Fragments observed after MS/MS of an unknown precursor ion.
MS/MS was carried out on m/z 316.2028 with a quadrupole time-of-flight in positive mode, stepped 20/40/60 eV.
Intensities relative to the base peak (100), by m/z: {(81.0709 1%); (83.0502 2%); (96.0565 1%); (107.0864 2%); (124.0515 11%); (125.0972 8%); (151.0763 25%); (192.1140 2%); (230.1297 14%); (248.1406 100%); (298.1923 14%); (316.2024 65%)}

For [M+H]+ the neutral molecule weighs 316.2028 - 1.0073 = 315.1955.
My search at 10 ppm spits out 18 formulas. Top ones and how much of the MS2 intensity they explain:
C11H25N9S +0.5 ppm, 87%
C15H26FN3O3 -0.9 ppm, 100%
C16H30NO3P -2.6 ppm, 100%
C18H25N3O2 +2.7 ppm, 100%
C8H23F2N9O2 +4.0 ppm, 94%
Fragment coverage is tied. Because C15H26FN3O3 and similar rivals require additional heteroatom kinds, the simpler C18H25N3O2 is chosen (+2.7 ppm; RDBE 8).
Sub-formulas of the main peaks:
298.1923 C18H24N3O+, loss of water (H2O)
248.1406 C13H18N3O2+, loss of C5H8
230.1297 C13H16N3O+, loss of C5H10O
151.0763 C9H11O2+, loss of C9H15N3
124.0515 C5H6N3O+, loss of C13H20O
The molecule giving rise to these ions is Cc1oc(C(C)C)cc1C(=O)Nc1cc(C)n(C(C)C2CC2)n1 (C18H25N3O2).
